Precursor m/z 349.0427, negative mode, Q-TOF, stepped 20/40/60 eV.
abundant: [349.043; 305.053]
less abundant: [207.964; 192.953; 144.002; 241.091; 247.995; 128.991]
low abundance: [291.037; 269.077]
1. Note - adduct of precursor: [M-H]-
2. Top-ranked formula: C13H16ClFN2O4S
3. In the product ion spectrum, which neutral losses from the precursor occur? CO2 (carbon dioxide) to 305.053
4. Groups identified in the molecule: carboxylic acid, tertiary amine, sulfonamide, benzene ring, piperidine, aryl fluoride, aryl chloride
5. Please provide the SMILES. O=C(O)CN1CCC(NS(=O)(=O)c2cc(F)cc(Cl)c2)CC1
